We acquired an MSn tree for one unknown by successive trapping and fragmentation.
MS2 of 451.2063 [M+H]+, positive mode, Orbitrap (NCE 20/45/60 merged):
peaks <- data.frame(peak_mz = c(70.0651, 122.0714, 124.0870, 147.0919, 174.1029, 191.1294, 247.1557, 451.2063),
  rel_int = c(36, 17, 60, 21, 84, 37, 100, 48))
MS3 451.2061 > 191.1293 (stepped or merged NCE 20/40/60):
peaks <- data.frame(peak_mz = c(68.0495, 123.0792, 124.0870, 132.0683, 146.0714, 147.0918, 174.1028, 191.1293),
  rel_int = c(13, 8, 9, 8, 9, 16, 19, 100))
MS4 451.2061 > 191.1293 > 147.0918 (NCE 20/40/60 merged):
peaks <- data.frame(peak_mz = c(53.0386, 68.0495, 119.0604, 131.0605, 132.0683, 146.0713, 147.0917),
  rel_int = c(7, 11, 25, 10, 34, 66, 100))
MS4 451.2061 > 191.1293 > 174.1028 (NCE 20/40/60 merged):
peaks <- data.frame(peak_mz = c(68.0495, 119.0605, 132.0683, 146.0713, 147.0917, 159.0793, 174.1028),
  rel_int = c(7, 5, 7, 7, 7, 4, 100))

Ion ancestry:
C21H26F3N6O2+ -(C11H11F3N2O2)-> C10H15N4+ -(CH4N2)-> C9H11N2+
C21H26F3N6O2+ -(C11H11F3N2O2)-> C10H15N4+ -(H3N)-> C10H12N3+
1. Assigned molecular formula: C21H25F3N6O2
2. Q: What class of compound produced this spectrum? Organoheterocyclic compounds / Pyridopyrimidines
3. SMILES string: CCC(=O)N1CCC(Nc2ncnc3c2CN(c2cnc(OC)c(C(F)(F)F)c2)CC3)C1
4. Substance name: Leniolisib
